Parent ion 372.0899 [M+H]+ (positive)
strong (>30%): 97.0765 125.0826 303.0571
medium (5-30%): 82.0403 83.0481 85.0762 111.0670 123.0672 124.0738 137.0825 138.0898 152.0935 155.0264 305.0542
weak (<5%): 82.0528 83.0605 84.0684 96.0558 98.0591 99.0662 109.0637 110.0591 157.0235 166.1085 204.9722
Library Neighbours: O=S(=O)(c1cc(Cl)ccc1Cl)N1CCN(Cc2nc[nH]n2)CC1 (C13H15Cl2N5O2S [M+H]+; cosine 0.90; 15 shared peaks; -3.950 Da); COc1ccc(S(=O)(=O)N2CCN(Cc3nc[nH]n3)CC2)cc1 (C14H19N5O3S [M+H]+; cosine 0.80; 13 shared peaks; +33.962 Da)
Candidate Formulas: C22H14ClN3O (+0.2 ppm), C14H18ClN5O3S (+2.0 ppm), C13H15FN5O5P (+8.5 ppm), C11H20Cl2FN7S (-9.6 ppm); 131 CHNOPSFCl formulas within 10 ppm
Formula: C14H18ClN5O3S
Fragments: 303.0571 C12H16ClN2O3S+, 125.0826 C5H9N4+, 97.0765 C5H9N2+
Rdbe: 8
Groups: methoxy, tertiary amine, sulfonamide, benzene ring, piperazine, aryl chloride
Smiles: COc1ccc(Cl)cc1S(=O)(=O)N1CCN(Cc2nc[nH]n2)CC1
Instrument: Bruker timsTOF Pro 2
Collision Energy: 40 eV
Ccs: 186.6
